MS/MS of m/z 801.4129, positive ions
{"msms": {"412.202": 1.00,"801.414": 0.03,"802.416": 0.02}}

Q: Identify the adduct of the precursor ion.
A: [2M+Na]+
Q: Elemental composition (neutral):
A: C21H28FN3O3
Q: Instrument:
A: Bruker timsTOF Pro 2
Q: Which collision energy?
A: 20 eV
Q: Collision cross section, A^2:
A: 270.8
